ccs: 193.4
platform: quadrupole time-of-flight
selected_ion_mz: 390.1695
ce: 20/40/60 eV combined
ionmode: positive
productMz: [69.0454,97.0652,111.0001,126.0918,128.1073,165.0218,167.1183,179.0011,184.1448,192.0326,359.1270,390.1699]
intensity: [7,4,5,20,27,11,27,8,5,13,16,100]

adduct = [M+H]+
candidate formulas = C15H33FNO3PS2 (-0.3 ppm), C19H24ClN5O2 (+1.0 ppm), C9H21F6N7O3 (+3.1 ppm); 93 CHNOPSFCl formulas within 10 ppm
formula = C19H24ClN5O2
rdbe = 10
smiles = c1ccc(-c2noc(CCNC(=NC)N3CCC4(CCOC4)C3)n2)cc1Cl
name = N-{2-[3-(3-chlorophenyl)-1,2,4-oxadiazol-5-yl]ethyl}-N'-methyl-2-oxa-7-azaspiro[4.4]nonane-7-carboximidamide
